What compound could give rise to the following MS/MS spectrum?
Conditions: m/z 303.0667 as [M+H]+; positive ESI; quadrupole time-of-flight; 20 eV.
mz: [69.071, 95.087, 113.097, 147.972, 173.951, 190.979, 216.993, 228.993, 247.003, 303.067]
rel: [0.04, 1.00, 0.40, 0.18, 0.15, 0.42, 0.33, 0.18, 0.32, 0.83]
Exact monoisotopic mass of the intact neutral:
302.0589
Write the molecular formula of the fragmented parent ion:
C13H17Cl2N2O2+
Which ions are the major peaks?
247.003 C9H9Cl2N2O2+; 228.993 C9H7Cl2N2O+; 216.993 C8H7Cl2N2O+; 190.979 C6H5Cl2N2O+; 173.951 C6H2Cl2NO+; 147.972 C5H4Cl2N+; 113.097 C7H13O+; 95.087 C7H11+
Give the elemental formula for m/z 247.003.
C9H9Cl2N2O2+
If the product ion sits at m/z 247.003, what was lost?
C4H8
Write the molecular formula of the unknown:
C13H16Cl2N2O2
How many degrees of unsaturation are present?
6
Substructures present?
amide, pyridine, aryl chloride
Annotation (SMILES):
CC1(C)CC(NC(=O)c2c(Cl)cncc2Cl)CCO1
